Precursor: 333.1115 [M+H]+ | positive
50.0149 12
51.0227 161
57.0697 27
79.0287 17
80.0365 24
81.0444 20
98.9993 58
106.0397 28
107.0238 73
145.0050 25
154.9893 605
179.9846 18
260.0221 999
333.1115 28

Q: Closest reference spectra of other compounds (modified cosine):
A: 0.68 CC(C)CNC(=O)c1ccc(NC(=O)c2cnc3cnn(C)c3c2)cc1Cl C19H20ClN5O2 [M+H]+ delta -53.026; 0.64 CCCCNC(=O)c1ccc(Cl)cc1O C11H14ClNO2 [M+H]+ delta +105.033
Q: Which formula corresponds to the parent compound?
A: C16H17ClN4O2
Q: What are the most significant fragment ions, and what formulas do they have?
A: 260.0221 C12H7ClN3O2+; 107.0238 C5H3N2O+
Q: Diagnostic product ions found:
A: 57.0697 = butyl cation
Q: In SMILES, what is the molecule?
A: c1(C(=O)NCC(C)C)ccc(NC(=O)c2ccnnc2)cc1Cl
Q: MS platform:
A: Orbitrap ID-X
Q: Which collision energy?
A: merged NCE 20/30/60
